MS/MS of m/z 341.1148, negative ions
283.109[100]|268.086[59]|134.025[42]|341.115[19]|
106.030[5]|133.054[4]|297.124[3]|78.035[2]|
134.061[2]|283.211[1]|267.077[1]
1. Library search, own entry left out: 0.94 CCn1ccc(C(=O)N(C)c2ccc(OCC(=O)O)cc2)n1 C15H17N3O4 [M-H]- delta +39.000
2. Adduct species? [M-H]-
3. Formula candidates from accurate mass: C14H14F4N6 (+1.4 ppm), C18H18N2O5 (+1.5 ppm), C21H20F2S (-9.7 ppm); 79 CHNOPSFCl formulas within 10 ppm
4. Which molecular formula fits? C18H18N2O5
5. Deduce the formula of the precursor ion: C18H17N2O5-
6. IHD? 11
7. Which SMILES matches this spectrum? CN(C(=O)c1cc(C2CC2)[nH]c(=O)c1)c1ccc(OCC(=O)O)cc1
8. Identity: 2-[4-(N-methyl-6-cyclopropyl-2-oxo-1,2-dihydropyridine-4-amido)phenoxy]acetic acid
9. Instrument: Bruker timsTOF Pro 2
10. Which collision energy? stepped 20/40/60 eV
11. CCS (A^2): 181.7
